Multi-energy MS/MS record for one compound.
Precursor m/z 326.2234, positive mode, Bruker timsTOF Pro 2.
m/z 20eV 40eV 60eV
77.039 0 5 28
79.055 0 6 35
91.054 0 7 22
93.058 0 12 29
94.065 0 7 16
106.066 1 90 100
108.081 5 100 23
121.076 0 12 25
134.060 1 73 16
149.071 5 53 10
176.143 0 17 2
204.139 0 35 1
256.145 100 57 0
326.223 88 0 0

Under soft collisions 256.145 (C15H18N3O+) leads; under hard collisions 106.066 (C7H8N+) leads.
Q: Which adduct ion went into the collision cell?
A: [M+H]+
Q: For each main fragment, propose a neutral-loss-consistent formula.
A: 256.145 C15H18N3O+; 204.139 C13H18NO+; 176.143 C12H18N+; 149.071 C8H9N2O+; 134.060 C8H8NO+; 121.076 C7H9N2+; 108.081 C7H10N+; 106.066 C7H8N+
Q: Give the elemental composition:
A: C20H27N3O
Q: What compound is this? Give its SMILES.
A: c1ccc(C(=O)NCc2ccncc2C)c(C)c1NC(C)C(C)C
